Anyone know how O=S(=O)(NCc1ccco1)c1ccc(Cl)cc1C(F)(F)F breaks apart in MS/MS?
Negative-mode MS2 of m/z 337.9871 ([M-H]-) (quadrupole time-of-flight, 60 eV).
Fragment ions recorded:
mz = { 64.971, 63.963, 178.992, 178.986, 67.020, 64.974, 68.995, 69.000, 112.998, 206.020, 174.960 };
intensity = { 100, 86, 48, 29, 21, 17, 17, 13, 9, 9, 7 };
annotation = ["HO2S-", "O2S-", "", "C7H3ClF3-", "", "", "CF3-", "", "", "", ""]
